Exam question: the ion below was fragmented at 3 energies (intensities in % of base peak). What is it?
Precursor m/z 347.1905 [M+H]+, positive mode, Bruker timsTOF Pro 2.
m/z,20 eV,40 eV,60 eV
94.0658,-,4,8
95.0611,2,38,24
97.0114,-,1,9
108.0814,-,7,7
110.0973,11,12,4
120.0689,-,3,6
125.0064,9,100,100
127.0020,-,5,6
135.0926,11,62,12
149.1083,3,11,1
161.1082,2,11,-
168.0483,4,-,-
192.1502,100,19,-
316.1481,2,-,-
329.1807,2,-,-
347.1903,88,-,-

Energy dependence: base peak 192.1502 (C11H18N3+) at low CE -> 125.0064 (C6H5OS+) at high CE.
Formula: C18H26N4OS
Smiles: c1(C)ccsc1C(=O)N(C)CC1CCCN(C)C1c1cnn(C)c1
